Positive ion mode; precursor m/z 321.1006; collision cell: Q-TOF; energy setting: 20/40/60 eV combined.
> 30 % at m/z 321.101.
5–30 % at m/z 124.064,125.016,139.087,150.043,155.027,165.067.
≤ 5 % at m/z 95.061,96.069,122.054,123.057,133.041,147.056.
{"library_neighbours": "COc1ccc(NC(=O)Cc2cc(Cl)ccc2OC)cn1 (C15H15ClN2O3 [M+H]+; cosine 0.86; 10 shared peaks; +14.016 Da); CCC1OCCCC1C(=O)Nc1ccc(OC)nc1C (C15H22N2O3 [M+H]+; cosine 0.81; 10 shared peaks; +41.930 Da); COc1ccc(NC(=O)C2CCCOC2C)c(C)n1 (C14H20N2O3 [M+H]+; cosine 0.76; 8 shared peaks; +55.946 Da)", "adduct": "[M+H]+", "neutral_mass": "320.0928", "candidate_formulas": "C9H17ClN8OS (-0.4 ppm), C16H17ClN2O3 (+1.7 ppm), C9H19F2N2O6P (-4.9 ppm), C10H19ClF2N2O5 (-5.4 ppm), C17H12N4O3 (+7.4 ppm); 74 CHNOPSFCl formulas within 10 ppm", "formula": "C16H17ClN2O3", "diagnostic_ions": "125.016 = chlorobenzyl", "smiles": "COc1ccc(NC(=O)Cc2c(Cl)cccc2OC)c(C)n1", "name": "2-(2-chloro-6-methoxyphenyl)-N-(6-methoxy-2-methylpyridin-3-yl)acetamide"}
